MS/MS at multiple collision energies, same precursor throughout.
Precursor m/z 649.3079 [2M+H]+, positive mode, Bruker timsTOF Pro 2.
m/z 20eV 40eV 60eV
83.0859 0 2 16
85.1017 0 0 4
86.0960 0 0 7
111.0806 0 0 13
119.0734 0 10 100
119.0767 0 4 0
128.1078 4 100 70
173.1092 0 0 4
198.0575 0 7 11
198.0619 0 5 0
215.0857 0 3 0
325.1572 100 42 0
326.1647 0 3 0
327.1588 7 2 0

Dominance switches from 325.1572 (C16H25N2O3S+) to 119.0734 (C8H9N+) across the collision energy range.
Fragments	325.1572 C16H25N2O3S+; 198.0575 C9H12NO2S+; 128.1078 C7H14NO+; 119.0734 C8H9N+; 111.0806 C7H11O+; 83.0859 C6H11+
Formula	C16H24N2O3S
Smiles	CC(NC(=O)CC(C)C1CC1)c1ccccc1NS(C)(=O)=O
